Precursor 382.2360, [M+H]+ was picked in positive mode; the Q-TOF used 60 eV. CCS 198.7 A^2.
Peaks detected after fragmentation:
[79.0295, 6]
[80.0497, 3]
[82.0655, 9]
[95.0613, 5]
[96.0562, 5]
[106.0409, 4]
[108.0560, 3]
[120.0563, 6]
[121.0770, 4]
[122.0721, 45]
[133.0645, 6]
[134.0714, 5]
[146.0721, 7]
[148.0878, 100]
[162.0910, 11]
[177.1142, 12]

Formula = C20H27N7O
Smiles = O=C(CCN1CCN(c2ncccn2)CC1)N1CCN(c2ccccn2)CC1
